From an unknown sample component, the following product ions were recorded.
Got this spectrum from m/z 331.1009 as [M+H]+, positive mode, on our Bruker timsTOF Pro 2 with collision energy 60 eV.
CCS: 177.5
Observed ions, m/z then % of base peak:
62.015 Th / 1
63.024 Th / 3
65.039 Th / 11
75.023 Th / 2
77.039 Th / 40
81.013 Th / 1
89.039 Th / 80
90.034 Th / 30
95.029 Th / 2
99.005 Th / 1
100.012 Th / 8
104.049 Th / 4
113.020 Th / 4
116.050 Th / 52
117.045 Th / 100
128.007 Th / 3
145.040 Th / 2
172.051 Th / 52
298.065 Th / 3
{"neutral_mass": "330.0928", "precursor_ion": "C16H13F2N4O2+", "fragments": "172.051 C9H6N3O+; 113.020 C6H3F2+; 77.039 C6H5+", "diagnostic_ions": "77.039 = phenyl", "formula": "C16H12F2N4O2", "rdbe": "12", "groups": "amide, methoxy, benzene ring, aryl fluoride", "smiles": "COc1c(F)cc(NC(=O)c2cnn(-c3ccccc3)n2)cc1F"}
